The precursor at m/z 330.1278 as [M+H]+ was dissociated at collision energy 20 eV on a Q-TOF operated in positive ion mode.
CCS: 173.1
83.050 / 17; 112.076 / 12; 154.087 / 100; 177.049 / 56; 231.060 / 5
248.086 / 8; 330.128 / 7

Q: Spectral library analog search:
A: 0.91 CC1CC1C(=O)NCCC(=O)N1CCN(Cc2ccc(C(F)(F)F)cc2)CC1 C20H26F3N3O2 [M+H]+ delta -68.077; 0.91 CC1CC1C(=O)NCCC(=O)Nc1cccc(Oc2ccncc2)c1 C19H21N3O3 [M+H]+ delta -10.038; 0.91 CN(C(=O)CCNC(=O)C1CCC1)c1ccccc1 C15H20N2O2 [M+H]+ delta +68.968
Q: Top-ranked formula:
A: C17H19N3O2S
Q: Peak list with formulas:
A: 177.049 C9H9N2S+; 154.087 C8H12NO2+; 83.050 C5H7O+
Q: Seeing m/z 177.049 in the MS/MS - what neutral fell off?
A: C8H11NO2
Q: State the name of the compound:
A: 3-[(2-methylcyclopropyl)formamido]-N-[3-(1,3-thiazol-2-yl)phenyl]propanamide
Q: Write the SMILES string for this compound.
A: C(=O)(NCCC(=O)Nc1cccc(-c2nccs2)c1)C1CC1C
